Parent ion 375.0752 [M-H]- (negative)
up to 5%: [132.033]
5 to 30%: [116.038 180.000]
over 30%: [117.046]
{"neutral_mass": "376.0817", "formula": "C14H15F3N4O3S", "smiles": "O=C1C(NS(=O)(=O)c2c[nH]c3ncccc23)CCCN1CC(F)(F)F", "instrument": "Bruker timsTOF Pro 2", "collision_energy": "40 eV", "ccs": "169.8"}
